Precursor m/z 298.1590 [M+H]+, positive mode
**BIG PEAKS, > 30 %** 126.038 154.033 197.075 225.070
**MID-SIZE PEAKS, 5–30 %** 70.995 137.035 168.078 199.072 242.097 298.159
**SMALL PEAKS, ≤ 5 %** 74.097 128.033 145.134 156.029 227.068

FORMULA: C14H23N3O2S
FRAGMENTS: 242.097 C10H16N3O2S+, 225.070 C10H13N2O2S+, 197.075 C9H13N2OS+, 154.033 C7H8NOS+, 126.038 C6H8NS+
SMILES: CCc1nc(CC(=O)NC(C)C(=O)NC(C)(C)C)cs1
INSTRUMENT: Bruker timsTOF Pro 2
COLLISION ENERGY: stepped 20/40/60 eV
CCS: 169.3
